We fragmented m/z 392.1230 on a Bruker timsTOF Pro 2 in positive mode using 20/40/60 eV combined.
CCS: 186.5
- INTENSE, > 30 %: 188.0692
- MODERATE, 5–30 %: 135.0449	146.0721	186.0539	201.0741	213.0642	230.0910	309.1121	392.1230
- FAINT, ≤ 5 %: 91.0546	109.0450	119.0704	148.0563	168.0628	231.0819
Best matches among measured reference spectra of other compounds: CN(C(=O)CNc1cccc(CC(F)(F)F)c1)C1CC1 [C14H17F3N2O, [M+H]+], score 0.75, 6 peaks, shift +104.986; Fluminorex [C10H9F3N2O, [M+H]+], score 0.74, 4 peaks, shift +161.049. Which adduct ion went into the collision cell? [M+H]+. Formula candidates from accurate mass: C16H18ClN7O3 (-0.6 ppm), C19H16F3N3O3 (+3.4 ppm), C12H13F4N9O2 (+7.4 ppm); 143 CHNOPSFCl formulas within 10 ppm. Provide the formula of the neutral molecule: C19H16F3N3O3. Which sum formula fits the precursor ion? C19H17F3N3O3+. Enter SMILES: FC(F)(F)Cc1cccc(NCc2noc(C3COc4ccccc4O3)n2)c1.
